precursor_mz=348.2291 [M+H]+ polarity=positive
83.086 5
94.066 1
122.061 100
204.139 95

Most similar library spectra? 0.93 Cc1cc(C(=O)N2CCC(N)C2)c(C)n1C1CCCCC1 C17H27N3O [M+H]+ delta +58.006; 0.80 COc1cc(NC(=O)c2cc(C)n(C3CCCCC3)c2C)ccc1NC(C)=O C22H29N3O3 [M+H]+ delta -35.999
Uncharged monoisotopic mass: 347.2209
What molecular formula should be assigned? C19H29N3O3
Major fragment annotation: 204.139 C13H18NO+, 122.061 C7H8NO+, 83.086 C6H11+
Annotation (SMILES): COC1CC(C(N)=O)N(C(=O)c2cc(C)n(C3CCCCC3)c2C)C1
Which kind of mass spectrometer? Bruker timsTOF Pro 2
Energy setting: 40 eV
Collision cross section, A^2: 189.8
